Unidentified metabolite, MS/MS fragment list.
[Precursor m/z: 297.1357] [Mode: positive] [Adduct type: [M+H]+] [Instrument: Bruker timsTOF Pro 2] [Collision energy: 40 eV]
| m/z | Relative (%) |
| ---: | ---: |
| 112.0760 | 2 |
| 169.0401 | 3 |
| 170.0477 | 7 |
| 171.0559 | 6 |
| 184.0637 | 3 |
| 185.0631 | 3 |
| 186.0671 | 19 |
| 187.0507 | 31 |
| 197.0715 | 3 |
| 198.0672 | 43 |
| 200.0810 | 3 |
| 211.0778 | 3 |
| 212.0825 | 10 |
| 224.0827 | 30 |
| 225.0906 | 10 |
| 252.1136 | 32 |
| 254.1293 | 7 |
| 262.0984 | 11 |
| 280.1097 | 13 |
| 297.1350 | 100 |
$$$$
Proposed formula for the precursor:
C16H17N4O2+
The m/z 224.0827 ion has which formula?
C13H10N3O+
Neutral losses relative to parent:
H3N (ammonia) to 280.1097; CH3NO (formamide (or NH3 + CO)) to 252.1136
Formula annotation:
C16H16N4O2
Output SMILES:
NC(=O)C1CCCN(c2ncnc3c2oc2ccccc23)C1
What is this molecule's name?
1-{8-oxa-3,5-diazatricyclo[7.4.0.0,2,7]trideca-1(9),2(7),3,5,10,12-hexaen-6-yl}piperidine-3-carboxamide
